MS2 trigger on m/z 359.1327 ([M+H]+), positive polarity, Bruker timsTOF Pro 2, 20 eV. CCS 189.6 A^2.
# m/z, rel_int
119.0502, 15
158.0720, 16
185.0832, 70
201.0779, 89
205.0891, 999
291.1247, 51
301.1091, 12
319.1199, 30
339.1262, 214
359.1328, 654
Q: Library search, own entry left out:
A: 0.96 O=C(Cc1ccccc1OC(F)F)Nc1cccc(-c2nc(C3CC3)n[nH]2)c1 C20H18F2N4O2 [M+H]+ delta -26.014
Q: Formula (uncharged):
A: C18H16F2N4O2
Q: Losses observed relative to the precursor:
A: FH (hydrogen fluoride) to 339.1262
Q: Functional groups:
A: amide; benzene ring
Q: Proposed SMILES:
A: Cc1nc(-c2cccc(NC(=O)Cc3ccccc3OC(F)F)c2)n[nH]1
